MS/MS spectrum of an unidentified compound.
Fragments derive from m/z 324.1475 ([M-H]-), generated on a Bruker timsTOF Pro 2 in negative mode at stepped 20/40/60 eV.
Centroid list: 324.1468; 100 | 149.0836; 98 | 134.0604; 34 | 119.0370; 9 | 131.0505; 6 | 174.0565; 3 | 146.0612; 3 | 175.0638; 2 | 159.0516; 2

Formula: C17H19N5O2
Smiles: CCc1nn(C)c2n[nH]c(NC(=O)C3CCc4cccc(O)c43)c12
